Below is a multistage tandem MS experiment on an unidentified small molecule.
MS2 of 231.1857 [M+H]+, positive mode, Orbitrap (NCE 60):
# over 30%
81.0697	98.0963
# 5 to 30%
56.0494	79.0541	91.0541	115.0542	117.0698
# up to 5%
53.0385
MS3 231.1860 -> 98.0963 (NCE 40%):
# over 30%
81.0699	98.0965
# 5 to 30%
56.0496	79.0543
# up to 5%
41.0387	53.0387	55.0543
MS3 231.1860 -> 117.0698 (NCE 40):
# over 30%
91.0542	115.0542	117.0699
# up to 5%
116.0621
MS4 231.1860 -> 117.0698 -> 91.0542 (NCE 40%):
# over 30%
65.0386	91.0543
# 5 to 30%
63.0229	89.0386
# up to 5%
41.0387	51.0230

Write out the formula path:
C15H23N2+ -(C9H11N)-> C6H12N+
C15H23N2+ -(C6H14N2)-> C9H9+ -(C2H2)-> C7H7+
1. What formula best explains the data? C15H22N2
2. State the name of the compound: Iadademstat
3. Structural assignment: NC1CCC(NC2CC2c2ccccc2)CC1
